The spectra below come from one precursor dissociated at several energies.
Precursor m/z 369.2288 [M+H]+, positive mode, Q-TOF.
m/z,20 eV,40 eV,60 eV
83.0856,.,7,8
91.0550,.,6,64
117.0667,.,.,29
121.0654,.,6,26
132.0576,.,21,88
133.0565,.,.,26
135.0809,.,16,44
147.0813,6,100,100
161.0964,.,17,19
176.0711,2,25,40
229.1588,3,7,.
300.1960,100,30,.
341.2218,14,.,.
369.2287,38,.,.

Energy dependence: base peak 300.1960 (C19H26NO2+) at low CE -> 147.0813 (C10H11O+) at high CE.
1. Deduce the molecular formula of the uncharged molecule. C21H28N4O2
2. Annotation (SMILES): COc1ccc2c(c1)CN(C(=O)CCn1ccnn1)C(C1CCCCC1)C2
